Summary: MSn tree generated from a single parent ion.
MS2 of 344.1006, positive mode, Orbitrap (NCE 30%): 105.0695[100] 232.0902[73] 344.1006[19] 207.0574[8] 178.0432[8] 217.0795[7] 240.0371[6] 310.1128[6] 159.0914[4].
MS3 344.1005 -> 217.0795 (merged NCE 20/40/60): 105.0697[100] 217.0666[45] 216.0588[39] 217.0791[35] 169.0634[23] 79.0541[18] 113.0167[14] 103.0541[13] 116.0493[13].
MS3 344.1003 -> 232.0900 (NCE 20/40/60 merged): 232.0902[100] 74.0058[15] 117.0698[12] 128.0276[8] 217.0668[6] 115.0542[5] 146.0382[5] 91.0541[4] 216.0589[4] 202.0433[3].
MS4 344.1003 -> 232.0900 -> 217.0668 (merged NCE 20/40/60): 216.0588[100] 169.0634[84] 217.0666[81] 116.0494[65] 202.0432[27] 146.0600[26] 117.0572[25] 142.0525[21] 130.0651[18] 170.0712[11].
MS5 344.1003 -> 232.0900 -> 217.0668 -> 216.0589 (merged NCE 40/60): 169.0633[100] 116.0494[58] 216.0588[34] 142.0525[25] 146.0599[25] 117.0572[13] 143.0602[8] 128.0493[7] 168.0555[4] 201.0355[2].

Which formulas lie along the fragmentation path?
C16H18N5S2+ -(C4H5N3S)-> C12H13N2S+
C16H18N5S2+ -(C4H4N2S)-> C12H14N3S+ -(CH3)-> C11H11N3S+ -(H)-> C11H10N3S+
Which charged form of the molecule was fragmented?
[M+H]+
Deduce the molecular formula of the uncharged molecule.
C16H17N5S2
Give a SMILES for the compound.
CSc1nnc(CSc2ncccn2)n1CCc1ccccc1
